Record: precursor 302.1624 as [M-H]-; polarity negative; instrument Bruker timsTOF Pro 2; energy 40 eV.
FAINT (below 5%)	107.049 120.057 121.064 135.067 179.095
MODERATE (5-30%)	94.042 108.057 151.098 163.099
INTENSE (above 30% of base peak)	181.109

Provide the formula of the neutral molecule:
C15H21N5O2
In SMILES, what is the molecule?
CCc1[nH]ccc1C(=O)N(C)CC1OCCC1c1ncn[nH]1
